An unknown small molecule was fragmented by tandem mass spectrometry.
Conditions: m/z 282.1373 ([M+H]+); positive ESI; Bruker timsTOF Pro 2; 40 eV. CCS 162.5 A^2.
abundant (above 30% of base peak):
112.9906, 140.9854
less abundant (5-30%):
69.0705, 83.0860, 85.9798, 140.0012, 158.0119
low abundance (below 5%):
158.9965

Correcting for [M+H]+, the parent compound comes out at 282.1373 - 1.0073 = 281.1300 Da.
Exam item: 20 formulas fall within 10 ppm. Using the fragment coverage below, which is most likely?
C11H23NO5S +1.2 ppm, 90%
C14H20ClN3O +1.9 ppm, 99%
C13H20N3O2P +2.5 ppm, 99%
Fragment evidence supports C14H20ClN3O and C13H20N3O2P equally; accepted formula C14H20ClN3O at +1.9 ppm with RDBE 6.
Formulas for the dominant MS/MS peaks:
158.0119 C5H5ClN3O+, loss of C9H16
140.9854 C5H2ClN2O+, loss of C9H19N
140.0012 C5H3ClN3+, loss of C9H18O
112.9906 C4H2ClN2+, loss of C10H19NO
83.0860 C6H11+, loss of C8H10ClN3O
69.0705 C5H9+, loss of C9H12ClN3O
Q: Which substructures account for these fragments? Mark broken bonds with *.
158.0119 *NC(=O)c1ncncc1Cl
140.9854 *C(=O)c1ncncc1Cl
112.9906 *c1ncncc1Cl
The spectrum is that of 5-chloro-N-(2,4,4-trimethylcyclohexyl)pyrimidine-4-carboxamide, C14H20ClN3O, SMILES CC1CC(C)(C)CCC1NC(=O)c1ncncc1Cl.
